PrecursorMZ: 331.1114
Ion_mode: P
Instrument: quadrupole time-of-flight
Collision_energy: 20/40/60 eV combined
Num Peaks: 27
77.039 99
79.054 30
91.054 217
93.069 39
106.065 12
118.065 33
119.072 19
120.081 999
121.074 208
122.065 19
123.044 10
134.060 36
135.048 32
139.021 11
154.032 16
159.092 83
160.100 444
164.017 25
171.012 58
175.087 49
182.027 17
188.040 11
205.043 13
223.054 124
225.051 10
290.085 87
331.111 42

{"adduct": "[M+H]+", "neutral_mass": "330.1038", "precursor_ion": "C17H19N2O3S+", "fragments": "223.054 C10H11N2O2S+, 160.100 C10H12N2+, 120.081 C8H10N+, 91.054 C7H7+, 77.039 C6H5+", "diagnostic_ions": "77.039 = phenyl", "formula": "C17H18N2O3S", "rdbe": "10", "groups": "methoxy, aniline nitrogen, nitrile, sulfonamide, benzene ring", "smiles": "COc1ccccc1S(=O)(=O)N(CCC#N)c1cccc(C)c1"}
